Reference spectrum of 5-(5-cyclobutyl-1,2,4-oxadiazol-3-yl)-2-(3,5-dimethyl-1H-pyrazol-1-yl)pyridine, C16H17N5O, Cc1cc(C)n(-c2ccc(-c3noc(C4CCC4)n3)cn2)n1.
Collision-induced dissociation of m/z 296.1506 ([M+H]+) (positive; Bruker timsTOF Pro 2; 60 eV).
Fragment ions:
131.061 23
156.067 26 C10H8N2+
170.073 27 C10H8N3+
171.063 85
172.064 70
174.069 26 C9H8N3O+
199.099 29
214.110 23 C11H12N5+
215.094 100
CCS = 175.4
